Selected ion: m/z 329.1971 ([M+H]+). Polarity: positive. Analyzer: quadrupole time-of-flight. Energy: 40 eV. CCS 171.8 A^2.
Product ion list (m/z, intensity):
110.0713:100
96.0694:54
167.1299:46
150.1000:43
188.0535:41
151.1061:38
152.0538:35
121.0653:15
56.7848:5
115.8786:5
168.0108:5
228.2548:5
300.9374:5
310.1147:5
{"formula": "C18H24N4O2", "smiles": "C(CC(=O)N1CCN(c2cnn(C)c2)CC1)c1ccc(OC)cc1"}
